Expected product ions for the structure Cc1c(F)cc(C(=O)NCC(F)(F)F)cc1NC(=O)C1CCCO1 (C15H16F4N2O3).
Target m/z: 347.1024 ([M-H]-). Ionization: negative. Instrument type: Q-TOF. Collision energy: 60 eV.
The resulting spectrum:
103.9953 (3) <C3F2NO->
104.0505 (3) <C7H6N->
124.0567 (100) <C7H7FN->
133.0458 (22)
176.0512 (4) <C10H7FNO->
177.0467 (13) <C9H6FN2O->
188.0380 (6)
189.0465 (7) <C10H6FN2O->
